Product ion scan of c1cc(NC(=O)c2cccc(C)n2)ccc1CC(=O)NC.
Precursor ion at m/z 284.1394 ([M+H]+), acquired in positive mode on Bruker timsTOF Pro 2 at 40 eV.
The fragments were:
strong (>30%): 92.050 [C6H6N+]
medium (5-30%): 266.129 [C16H16N3O+] 235.088 [C15H11N2O+] 208.100 [C14H12N2+] 106.066 [C7H8N+]
weak (<5%): 148.077 [C9H10NO+] 120.082 [C8H10N+] 110.061 91.055 [C7H7+] 79.055 [C6H7+] 65.039
Collision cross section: 166.9
